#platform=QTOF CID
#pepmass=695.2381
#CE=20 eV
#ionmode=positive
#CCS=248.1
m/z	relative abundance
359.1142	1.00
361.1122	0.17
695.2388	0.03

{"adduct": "[2M+Na]+", "formula": "C17H21ClN2O3", "precursor_ion": "C34H42Cl2N4NaO6+"}
